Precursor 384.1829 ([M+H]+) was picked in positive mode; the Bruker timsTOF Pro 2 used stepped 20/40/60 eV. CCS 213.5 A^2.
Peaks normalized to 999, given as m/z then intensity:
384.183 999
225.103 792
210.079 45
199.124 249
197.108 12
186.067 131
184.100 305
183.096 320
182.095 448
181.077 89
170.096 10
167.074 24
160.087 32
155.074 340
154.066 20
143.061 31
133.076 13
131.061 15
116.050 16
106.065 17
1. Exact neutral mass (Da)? 383.1746
2. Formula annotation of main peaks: 225.103 C14H13N2O+, 199.124 C13H15N2+, 186.067 C10H8N3O+, 184.100 C12H12N2+, 155.074 C11H9N+
3. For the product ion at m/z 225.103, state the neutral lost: C9H9N3
4. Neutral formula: C23H21N5O
5. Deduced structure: C(C)(NC(=O)Nc1cnn(-c2ccccc2)c1)c1ccc(-c2ccncc2)cc1
